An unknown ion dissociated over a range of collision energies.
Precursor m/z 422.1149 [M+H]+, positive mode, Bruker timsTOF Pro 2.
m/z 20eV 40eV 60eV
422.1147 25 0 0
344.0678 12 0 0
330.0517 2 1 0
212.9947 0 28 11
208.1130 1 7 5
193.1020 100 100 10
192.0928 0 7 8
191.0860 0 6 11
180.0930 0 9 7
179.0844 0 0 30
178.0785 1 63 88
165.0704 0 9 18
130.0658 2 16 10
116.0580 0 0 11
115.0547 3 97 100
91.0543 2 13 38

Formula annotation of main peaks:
344.0678 C14H13F3N3O2S+; 212.9947 C5H4F3N2O2S+; 191.0860 C15H11+; 165.0704 C13H9+; 115.0547 C9H7+; 91.0543 C7H7+
Chemical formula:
C20H18F3N3O2S
Output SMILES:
c1ccc2c(c1)CN(S(=O)(=O)c1cn(C)nc1C(F)(F)F)CC2c1ccccc1
